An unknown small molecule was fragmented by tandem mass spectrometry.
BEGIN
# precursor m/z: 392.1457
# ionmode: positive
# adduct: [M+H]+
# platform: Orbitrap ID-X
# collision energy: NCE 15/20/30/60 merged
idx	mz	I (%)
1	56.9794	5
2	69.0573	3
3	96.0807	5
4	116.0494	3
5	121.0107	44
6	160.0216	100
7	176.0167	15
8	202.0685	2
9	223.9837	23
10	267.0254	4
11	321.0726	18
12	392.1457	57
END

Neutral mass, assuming [M+H]+: 392.1457 - 1.0073 = 391.1384 Da.
Taking C19H25N3O2S2 from the 58 candidates at 5 ppm (-1.0 ppm error, RDBE 9).
Main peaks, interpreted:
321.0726 C15H17N2O2S2+, loss of pyrrolidine (C4H9N)
267.0254 C11H11N2O2S2+, loss of C8H15N
223.9837 C9H6NO2S2+, loss of C10H20N2
160.0216 C9H6NS+, loss of C10H20N2O2S
96.0807 C6H10N+, loss of C13H16N2O2S2
Substructures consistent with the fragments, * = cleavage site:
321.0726 *C1CCCN(S(=O)(=O)c2cnc(-c3ccccc3)s2)CC1
223.9837 *S(=O)(=O)c1cnc(-c2ccccc2)s1
160.0216 *c1cnc(-c2ccccc2)s1
Pretty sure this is O=S(=O)(c1cnc(-c2ccccc2)s1)N1CCCC(N2CCCC2)CC1 - formula checks out as C19H25N3O2S2.
